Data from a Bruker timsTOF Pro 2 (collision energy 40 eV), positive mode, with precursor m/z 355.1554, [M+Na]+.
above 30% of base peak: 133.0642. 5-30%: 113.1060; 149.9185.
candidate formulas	C11H27Cl2FN6 (+1.1 ppm), C17H21FN4O2 (+4.0 ppm), C17H29FOS2 (+5.4 ppm), C12H19F3N8 (-6.9 ppm), C11H26F2N4O3S (-9.6 ppm); 38 CHNOPSFCl formulas within 10 ppm
formula	C17H21FN4O2
groups	amide, tertiary amine, benzene ring, piperazine, aryl fluoride
smiles	Cc1noc(C2CN(C(=O)c3cc(C)c(F)c(C)c3)CCN2C)n1
